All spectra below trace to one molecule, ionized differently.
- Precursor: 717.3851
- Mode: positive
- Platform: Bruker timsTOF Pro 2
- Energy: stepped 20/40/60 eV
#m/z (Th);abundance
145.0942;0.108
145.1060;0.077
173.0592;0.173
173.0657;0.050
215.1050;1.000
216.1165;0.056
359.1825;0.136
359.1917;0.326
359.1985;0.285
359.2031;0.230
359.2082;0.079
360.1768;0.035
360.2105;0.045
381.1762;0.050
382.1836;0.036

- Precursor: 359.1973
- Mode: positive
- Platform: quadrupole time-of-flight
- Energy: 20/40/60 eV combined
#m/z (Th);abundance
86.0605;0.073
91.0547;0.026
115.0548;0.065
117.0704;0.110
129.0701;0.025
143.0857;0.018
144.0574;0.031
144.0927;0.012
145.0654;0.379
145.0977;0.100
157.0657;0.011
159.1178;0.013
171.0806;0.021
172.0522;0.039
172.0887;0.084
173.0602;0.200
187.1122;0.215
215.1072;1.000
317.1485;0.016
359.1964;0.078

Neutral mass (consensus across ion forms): 358.1889 from 717.3851 as [2M+H]+, 358.1900 from 359.1973 as [M+H]+
Which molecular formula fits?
C20H26N2O4
Major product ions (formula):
from the [M+H]+ precursor, 215.1072 C14H15O2+, 187.1122 C13H15O+, 173.0602 C11H9O2+, 145.0654 C10H9O+, 117.0704 C9H9+
Which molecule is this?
N-methyl-4-{2-[6-methyl-5-(propan-2-yl)-1-benzofuran-3-yl]acetyl}morpholine-2-carboxamide
Resolved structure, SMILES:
CNC(=O)C1CN(C(=O)Cc2coc3cc(C)c(C(C)C)cc23)CCO1
